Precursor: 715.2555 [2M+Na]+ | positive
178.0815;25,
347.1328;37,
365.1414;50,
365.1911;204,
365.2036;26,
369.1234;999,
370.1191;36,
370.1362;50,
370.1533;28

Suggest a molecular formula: C18H19FN2O4. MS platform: Bruker timsTOF Pro 2. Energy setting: 40 eV. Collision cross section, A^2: 259.1.
